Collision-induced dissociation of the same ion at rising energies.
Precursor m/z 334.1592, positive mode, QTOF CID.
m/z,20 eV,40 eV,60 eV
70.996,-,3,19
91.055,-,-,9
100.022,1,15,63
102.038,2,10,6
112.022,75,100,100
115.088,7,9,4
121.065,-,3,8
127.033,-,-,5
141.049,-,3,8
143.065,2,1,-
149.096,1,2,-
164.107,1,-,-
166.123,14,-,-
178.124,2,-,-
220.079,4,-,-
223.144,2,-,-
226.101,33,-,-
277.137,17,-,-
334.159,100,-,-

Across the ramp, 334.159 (C17H24N3O2S+) is the base peak at the low end and 112.022 (C5H6NS+) at the high end.
1. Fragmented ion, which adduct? [M+H]+
2. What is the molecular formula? C17H23N3O2S
3. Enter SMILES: Cc1ccc(OCC(C)NC(=O)N(C)Cc2cnc(C)s2)cc1
4. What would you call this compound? 3-methyl-3-[(2-methyl-1,3-thiazol-5-yl)methyl]-1-[1-(4-methylphenoxy)propan-2-yl]urea
